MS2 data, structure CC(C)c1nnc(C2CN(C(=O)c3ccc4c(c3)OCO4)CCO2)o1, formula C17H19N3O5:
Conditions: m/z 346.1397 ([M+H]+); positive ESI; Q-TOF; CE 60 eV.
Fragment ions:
strong (>30%): 94.029 [C5H4NO+] 121.029 [C7H5O2+] 149.024 [C8H5O3+]
medium (5-30%): 65.039 [C5H5+]
weak (<5%): 66.034 [C4H4N+]
